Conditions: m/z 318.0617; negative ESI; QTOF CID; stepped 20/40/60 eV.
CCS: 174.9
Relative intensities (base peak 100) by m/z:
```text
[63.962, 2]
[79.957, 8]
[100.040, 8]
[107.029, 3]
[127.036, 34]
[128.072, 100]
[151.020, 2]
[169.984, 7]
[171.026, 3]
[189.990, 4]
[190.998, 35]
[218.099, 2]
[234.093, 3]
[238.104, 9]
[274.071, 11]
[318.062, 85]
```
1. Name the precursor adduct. [M-H]-
2. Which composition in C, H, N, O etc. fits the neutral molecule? C13H15F2NO4S
3. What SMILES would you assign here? O=C(O)CN(C1CCC1)S(=O)(=O)Cc1ccc(F)cc1F
4. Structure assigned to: 2-[N-cyclobutyl(2,4-difluorophenyl)methanesulfonamido]acetic acid
